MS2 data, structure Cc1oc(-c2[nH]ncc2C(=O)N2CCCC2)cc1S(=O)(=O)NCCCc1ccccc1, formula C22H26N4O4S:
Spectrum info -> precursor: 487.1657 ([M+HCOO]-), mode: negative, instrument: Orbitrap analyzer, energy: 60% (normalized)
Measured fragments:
high [30-100%]: 63.9619	64.9697	172.0270	198.0585	202.0977	242.0925 | mid [5-30%]: 164.0820	174.0664	200.0820	214.0978	244.1082	335.1868 | low [0-5%]: 137.0713	145.0399	173.0347	180.0480
